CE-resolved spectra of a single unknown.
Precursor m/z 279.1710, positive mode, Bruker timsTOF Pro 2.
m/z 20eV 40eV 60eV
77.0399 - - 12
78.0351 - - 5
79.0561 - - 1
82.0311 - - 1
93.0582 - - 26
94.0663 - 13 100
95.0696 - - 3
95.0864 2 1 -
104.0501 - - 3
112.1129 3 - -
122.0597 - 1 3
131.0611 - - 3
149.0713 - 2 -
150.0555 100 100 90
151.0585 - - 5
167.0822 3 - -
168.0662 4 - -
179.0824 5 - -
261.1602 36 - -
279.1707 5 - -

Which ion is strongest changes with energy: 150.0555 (C8H8NO2+) at the low end, 94.0663 (C6H8N+) at the high end.
1. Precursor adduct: [M+H]+
2. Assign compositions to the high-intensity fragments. 261.1602 C15H21N2O2+; 150.0555 C8H8NO2+; 94.0663 C6H8N+; 93.0582 C6H7N+
3. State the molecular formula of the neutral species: C15H22N2O3
4. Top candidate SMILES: Cc1cc(C)c(C(=O)NCC(O)C2CCCC2)c(=O)[nH]1
5. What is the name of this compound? N-(2-cyclopentyl-2-hydroxyethyl)-4,6-dimethyl-2-oxo-1,2-dihydropyridine-3-carboxamide
